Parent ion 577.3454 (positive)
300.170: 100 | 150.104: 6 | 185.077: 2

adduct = [2M+Na]+
formula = C15H23N3O2
smiles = CCn1cc(CC(=O)N2CCOCC2C2CCC2)cn1
instrument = Bruker timsTOF Pro 2
collision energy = 40 eV
ccs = 237.8
